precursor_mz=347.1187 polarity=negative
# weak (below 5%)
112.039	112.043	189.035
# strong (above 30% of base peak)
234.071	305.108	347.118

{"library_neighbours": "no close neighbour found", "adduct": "[M-H]-", "neutral_mass": "348.1256", "candidate_formulas": "C16H26ClO4P (+0.7 ppm), C10H19F3N4O6 (+0.9 ppm), C16H20N4O3S (+1.0 ppm), C15H23Cl2FN4 (-6.9 ppm), C9H20F3N6O3P (-7.7 ppm); 86 CHNOPSFCl formulas within 10 ppm", "formula": "C16H20N4O3S", "smiles": "CC(NC(C)=O)C(=O)Nc1ccc2nc(N3CCOCC3)sc2c1", "instrument": "Bruker timsTOF Pro 2", "collision_energy": "20 eV", "ccs": "194.1"}
